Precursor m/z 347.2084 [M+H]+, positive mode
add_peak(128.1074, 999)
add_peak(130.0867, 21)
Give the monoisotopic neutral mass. 346.2005. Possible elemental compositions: C9H28FN8O3P (+1.5 ppm), C18H26N4O3 (+1.8 ppm), C18H34O2S2 (+3.2 ppm), C15H30ClF3N2O (+3.6 ppm), C12H27N8O2P (+4.8 ppm); 15 CHNOPSFCl formulas within 5 ppm. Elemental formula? C18H26N4O3. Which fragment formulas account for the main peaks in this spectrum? 128.1074 C7H14NO+. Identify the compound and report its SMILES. CC(C)(C(=O)N1CCN(C(=O)c2cccnc2)CC1)N1CCOCC1. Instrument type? Orbitrap ID-X. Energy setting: NCE 30.
